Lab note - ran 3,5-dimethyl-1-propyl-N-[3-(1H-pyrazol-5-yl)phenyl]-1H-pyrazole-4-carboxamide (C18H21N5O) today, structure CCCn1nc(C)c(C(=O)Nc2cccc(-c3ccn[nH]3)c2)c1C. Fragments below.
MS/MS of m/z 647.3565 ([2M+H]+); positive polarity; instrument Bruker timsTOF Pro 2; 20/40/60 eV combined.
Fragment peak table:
**abundant [>30%]** 324.183 [C18H22N5O+]
**less abundant [5-30%]** 139.124 [C8H15N2+],165.103 [C9H13N2O+]
CCS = 273.6
